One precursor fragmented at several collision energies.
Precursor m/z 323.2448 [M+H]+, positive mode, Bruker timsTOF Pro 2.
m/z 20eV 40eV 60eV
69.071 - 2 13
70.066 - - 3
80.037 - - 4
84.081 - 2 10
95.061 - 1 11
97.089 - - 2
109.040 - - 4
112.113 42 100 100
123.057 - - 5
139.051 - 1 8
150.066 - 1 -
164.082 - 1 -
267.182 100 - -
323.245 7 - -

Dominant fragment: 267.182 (C13H23N4O2+) at low energy, 112.113 (C7H14N+) at high energy.
FRAGMENTS	267.182 C13H23N4O2+, 112.113 C7H14N+, 95.061 C5H7N2+, 69.071 C5H9+
FORMULA	C17H30N4O2
SMILES	CC1CC(NCc2c(C(=O)OC(C)(C)C)cnn2C)CCN1C
NAME	tert-butyl 5-{[(1,2-dimethylpiperidin-4-yl)amino]methyl}-1-methyl-1H-pyrazole-4-carboxylate
